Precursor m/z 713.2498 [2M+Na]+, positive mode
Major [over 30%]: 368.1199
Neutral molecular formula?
C15H18F3N3O3
Anyone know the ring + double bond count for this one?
7
MS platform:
Bruker timsTOF Pro 2
CE:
20 eV
CCS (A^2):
241.9
